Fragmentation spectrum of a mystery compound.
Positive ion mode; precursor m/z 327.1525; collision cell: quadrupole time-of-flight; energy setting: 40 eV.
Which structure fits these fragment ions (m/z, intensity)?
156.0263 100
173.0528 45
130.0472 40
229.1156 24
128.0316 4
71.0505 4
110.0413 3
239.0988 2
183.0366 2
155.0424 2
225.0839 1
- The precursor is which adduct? [M+H]+
- Determine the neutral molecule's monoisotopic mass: 326.1442
- Fragmentation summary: 229.1156 C11H15F2N2O+; 173.0528 C7H7F2N2O+; 156.0263 C7H4F2NO+; 130.0472 C6H6F2N+; 128.0316 C6H4F2N+; 71.0505 C4H7O+
- Assign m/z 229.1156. C11H15F2N2O+
- Predicted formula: C16H20F2N2O3
- IHD? 7
- Predicted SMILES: CC(C)CNC(=O)c1cc(F)c(NC(=O)C2CCCO2)c(F)c1
- Compound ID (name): (2R)-N-{2,6-difluoro-4-[(2-methylpropyl)carbamoyl]phenyl}oxolane-2-carboxamide
